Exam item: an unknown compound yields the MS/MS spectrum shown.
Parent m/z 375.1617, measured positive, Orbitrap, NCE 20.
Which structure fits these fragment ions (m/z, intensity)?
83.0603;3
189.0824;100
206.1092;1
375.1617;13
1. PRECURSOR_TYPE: [M+H]+
2. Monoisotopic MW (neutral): 374.1543
3. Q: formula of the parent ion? C22H20FN4O+
4. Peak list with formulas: 189.0824 C11H10FN2+; 83.0603 C4H7N2+
5. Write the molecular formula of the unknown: C22H19FN4O
6. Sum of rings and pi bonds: 15
7. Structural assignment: Cn1ccnc1C(NC(=O)C1CC1c1ccc(C#N)cc1)c1ccccc1F
